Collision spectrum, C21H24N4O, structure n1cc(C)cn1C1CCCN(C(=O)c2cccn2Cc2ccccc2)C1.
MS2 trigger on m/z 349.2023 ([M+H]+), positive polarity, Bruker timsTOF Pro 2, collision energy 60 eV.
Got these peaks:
#  Product m/z  height (%)  label
1  91.055  100  C7H7+
2  95.061  2  C5H7N2+
3  129.071  4
4  156.081  3  C11H10N+
5  166.066  6  C12H8N+
6  167.074  8  C12H9N+
7  183.069  7
8  184.076  8  C12H10NO+
CCS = 175.0
